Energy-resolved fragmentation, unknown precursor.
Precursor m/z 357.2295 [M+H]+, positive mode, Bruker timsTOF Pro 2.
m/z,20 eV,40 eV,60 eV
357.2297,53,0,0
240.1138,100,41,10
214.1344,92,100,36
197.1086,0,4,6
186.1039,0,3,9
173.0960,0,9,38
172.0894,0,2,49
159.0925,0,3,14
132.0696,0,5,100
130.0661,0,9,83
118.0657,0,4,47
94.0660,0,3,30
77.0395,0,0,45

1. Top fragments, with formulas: 240.1138 C14H14N3O+, 214.1344 C13H16N3+, 172.0894 C10H10N3+, 159.0925 C10H11N2+, 94.0660 C6H8N+, 77.0395 C6H5+
2. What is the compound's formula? C20H28N4O2
3. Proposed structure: CCCC(C)(CO)NC(=O)Nc1c(C)c(C2CC2)nn1-c1ccccc1
4. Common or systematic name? 1-(3-cyclopropyl-4-methyl-1-phenyl-1H-pyrazol-5-yl)-3-(1-hydroxy-2-methylpentan-2-yl)urea
